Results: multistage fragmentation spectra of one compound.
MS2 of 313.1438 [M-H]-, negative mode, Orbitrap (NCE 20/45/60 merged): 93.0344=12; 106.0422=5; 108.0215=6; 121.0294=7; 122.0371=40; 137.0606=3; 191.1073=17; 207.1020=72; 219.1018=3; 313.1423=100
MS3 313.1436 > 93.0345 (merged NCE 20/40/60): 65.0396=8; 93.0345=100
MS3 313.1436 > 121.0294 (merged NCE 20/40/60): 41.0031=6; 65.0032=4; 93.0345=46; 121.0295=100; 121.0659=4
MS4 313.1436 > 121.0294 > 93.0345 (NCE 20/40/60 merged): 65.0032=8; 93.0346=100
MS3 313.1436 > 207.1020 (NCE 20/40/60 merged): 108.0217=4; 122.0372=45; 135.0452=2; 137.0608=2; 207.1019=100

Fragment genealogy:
C19H21O4- -(C13H16O3)-> C6H5O-
C19H21O4- -(C12H16O2)-> C7H5O2- -(CO)-> C6H5O-
C19H21O4- -(C7H6O)-> C12H15O3-
Composition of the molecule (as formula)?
C19H22O4
Name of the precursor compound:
1-(3,4-dihydroxyphenyl)-7-(4-hydroxyphenyl)heptan-3-one
Inferred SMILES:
O=C(CCCCc1ccc(O)cc1)CCc1ccc(O)c(O)c1
